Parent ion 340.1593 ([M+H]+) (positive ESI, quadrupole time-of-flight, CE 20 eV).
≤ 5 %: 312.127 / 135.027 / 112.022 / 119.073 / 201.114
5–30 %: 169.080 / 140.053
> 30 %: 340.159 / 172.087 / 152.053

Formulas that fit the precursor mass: C18H21N5S (+0.8 ppm), C13H24F2N3O3P (-0.9 ppm), C15H28ClFNO2P (-2.9 ppm), C7H21ClF3N9O (+3.1 ppm), C17H25NO4S (+4.7 ppm); 40 CHNOPSFCl formulas within 10 ppm. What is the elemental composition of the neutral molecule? C18H21N5S. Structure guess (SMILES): c1ncnn1-c1ccc(C(C)NCc2cnc(C3CCC3)s2)cc1.
